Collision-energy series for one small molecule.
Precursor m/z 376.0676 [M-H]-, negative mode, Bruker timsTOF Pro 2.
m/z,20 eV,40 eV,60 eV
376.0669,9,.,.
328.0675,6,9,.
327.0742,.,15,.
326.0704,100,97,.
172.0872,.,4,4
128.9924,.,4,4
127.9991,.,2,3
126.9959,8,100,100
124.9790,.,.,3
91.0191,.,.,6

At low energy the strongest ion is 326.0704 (C17H13ClN3O2-), but at high energy 126.9959 (C6H4ClO-) outgrows it.
Formula: C18H14ClF2N3O2
Smiles: Cc1cn(-c2ccccc2)nc1NC(=O)c1cc(Cl)ccc1OC(F)F
